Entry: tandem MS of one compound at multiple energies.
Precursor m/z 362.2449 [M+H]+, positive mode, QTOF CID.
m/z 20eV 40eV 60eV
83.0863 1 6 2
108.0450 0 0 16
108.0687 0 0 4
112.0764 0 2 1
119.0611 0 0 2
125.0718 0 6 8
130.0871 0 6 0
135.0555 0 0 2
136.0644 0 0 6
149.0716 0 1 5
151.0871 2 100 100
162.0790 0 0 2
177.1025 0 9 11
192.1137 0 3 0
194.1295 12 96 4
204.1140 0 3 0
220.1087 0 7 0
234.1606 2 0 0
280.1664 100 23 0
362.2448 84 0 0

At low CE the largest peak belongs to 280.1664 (C14H22N3O3+); by high CE, 151.0871 (C8H11N2O+) is largest.
Fragments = 280.1664 C14H22N3O3+; 194.1295 C10H16N3O+; 177.1025 C10H13N2O+; 151.0871 C8H11N2O+; 108.0450 C6H6NO+
Formula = C20H31N3O3
Smiles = CCC(OC1CCCCC1)C(=O)N1CCN(c2cc(OC)ccn2)CC1
